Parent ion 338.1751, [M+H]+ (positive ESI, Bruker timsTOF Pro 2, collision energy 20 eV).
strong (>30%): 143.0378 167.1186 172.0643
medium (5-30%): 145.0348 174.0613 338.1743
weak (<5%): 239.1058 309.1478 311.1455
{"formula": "C16H24ClN5O", "groups": "secondary amine; pyrazole; aryl chloride", "smiles": "CCn1nccc1C1OCCC1CNCc1nn(C)c(C)c1Cl"}
